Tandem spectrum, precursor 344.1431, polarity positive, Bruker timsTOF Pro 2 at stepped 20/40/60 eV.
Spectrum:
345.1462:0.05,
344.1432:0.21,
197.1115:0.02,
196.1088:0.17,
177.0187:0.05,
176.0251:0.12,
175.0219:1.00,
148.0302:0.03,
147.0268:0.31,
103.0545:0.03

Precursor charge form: [M+H]+
Formula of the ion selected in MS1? C18H22N3O2S+
Proposed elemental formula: C18H21N3O2S
Functional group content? amide; urea; benzene ring; piperidine; thiophene
SMILES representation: Cc1c(C(=O)N2CCCC(N3CCNC3=O)C2)sc2ccccc12
